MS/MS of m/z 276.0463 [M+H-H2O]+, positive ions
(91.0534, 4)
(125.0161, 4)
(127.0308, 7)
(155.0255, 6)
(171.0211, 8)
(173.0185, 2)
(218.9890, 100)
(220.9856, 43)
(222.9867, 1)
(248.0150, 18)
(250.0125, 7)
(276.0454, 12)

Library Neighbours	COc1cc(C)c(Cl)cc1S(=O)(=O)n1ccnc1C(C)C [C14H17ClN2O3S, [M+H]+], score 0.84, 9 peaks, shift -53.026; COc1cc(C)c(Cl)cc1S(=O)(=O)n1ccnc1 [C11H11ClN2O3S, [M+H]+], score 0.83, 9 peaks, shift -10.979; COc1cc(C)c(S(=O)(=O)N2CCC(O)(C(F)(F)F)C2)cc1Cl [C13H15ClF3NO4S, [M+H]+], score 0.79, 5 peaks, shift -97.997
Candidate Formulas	C11H16ClNO4S (+2.5 ppm), C7H9F2N7O2S (-3.6 ppm), C11H10F3NO5 (-5.2 ppm), C6H14ClF2N5O2S (-9.9 ppm); 55 CHNOPSFCl formulas within 10 ppm
Formula	C11H16ClNO4S
Fragments	248.0150 C9H11ClNO3S+, 218.9890 C8H8ClO3S+, 155.0255 C8H8ClO+, 127.0308 C7H8Cl+, 91.0534 C7H7+
Groups	alcohol; methoxy; sulfonamide; benzene ring; aryl chloride
Smiles	COc1cc(C)c(Cl)cc1S(=O)(=O)NCCCO
Instrument	Bruker timsTOF Pro 2
Collision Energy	20 eV
Ccs	153.3
